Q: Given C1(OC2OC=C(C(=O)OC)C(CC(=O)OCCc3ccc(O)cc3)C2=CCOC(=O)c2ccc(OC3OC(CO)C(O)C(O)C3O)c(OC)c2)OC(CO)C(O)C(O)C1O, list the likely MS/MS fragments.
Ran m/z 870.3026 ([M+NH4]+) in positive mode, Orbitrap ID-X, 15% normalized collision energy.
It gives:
121.0647=999[C8H9O+]  151.0390=568[C8H7O3+]  511.1630=145  673.2166=143  361.1298=136[C19H21O7+]  391.1042=107[C19H19O9+]  437.1257=76  313.0938=75
